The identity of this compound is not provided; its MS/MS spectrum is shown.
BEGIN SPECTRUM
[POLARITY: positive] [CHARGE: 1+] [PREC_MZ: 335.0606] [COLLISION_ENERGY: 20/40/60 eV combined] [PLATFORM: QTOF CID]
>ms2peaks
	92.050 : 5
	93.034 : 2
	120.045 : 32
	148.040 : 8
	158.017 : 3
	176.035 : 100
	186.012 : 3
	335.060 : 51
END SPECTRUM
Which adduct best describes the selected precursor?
[M+H]+
Assign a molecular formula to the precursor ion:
C16H13ClFN2O3+
What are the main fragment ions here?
176.035 C9H6NO3+; 158.017 C7H6ClFN+; 92.050 C6H6N+
Fragment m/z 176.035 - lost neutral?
C7H7ClFN
Determine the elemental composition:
C16H12ClFN2O3
What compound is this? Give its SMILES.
CN(C(=O)c1cccc2c1oc(=O)n2C)c1ccc(F)c(Cl)c1
